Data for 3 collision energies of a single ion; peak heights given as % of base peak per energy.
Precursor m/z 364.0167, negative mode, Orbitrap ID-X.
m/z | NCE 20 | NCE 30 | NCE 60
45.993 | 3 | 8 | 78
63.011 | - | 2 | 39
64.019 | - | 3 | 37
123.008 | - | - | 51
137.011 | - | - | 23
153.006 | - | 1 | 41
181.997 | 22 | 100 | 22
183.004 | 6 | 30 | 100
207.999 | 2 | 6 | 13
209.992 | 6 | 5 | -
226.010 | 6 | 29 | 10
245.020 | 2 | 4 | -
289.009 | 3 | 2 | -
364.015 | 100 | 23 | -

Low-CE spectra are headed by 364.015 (C12H6N5O9-); high-CE spectra are headed by 183.004 (C6H3N2O5-).
ADDUCT	[M-H]-
FORMULA	C12H7N5O9
CLASS	Phenols / Nitrophenols
SMILES	O=C(NN=Cc1ccc([N+](=O)[O-])o1)c1cc([N+](=O)[O-])cc([N+](=O)[O-])c1O
NAME	Nifursol
